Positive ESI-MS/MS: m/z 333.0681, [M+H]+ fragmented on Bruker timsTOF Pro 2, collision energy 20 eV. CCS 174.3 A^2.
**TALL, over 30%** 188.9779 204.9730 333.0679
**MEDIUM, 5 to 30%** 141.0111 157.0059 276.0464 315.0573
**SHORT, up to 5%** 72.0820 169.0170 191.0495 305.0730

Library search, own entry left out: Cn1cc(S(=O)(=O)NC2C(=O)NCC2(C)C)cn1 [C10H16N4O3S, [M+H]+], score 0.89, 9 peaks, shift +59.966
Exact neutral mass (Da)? 332.0598
Candidate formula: C13H17ClN2O4S
What's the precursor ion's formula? C13H18ClN2O4S+
Do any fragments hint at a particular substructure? 72.0820 = valine immonium
What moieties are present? lactam; methoxy; sulfonamide; benzene ring; aryl chloride
What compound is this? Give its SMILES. COc1ccc(S(=O)(=O)NC2C(=O)NCC2(C)C)cc1Cl
Which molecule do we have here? 3-chloro-N-(4,4-dimethyl-2-oxopyrrolidin-3-yl)-4-methoxybenzene-1-sulfonamide
